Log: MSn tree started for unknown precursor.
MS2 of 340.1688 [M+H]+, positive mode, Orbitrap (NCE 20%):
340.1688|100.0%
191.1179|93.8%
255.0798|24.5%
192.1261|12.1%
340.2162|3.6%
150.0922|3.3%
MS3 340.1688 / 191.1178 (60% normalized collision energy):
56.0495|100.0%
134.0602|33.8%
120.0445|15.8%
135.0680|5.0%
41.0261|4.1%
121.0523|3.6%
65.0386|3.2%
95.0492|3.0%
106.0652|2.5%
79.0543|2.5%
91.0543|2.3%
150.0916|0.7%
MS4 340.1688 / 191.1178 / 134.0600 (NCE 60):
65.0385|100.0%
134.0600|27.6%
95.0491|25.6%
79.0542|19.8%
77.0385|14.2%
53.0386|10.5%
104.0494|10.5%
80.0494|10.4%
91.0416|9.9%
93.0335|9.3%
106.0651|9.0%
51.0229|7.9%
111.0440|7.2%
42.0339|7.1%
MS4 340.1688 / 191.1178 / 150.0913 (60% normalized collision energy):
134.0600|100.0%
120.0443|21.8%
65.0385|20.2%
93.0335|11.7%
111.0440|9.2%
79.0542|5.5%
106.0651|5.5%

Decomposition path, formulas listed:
C16H26N3O3S+, minus C5H11NO2S gives C11H15N2O+, minus C3H7N gives C8H8NO+
C16H26N3O3S+, minus C5H11NO2S gives C11H15N2O+, minus C2H3N gives C9H12NO+
Q: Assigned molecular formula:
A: C16H25N3O3S
Q: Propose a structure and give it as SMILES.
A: COc1ccccc1N1CCN(S(=O)(=O)N2CCC(C)C2)CC1
